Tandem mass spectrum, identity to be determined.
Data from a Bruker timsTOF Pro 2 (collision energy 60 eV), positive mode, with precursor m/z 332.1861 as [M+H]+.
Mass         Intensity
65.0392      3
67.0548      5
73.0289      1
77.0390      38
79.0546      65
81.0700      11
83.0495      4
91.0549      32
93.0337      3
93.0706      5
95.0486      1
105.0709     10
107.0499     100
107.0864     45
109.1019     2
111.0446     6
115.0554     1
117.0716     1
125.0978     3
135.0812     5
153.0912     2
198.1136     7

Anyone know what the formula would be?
C19H25NO4
Candidate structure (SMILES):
CC(Cc1cccc(O)c1)NC(=O)C12CCC(C(=O)O)(CC1)CC2
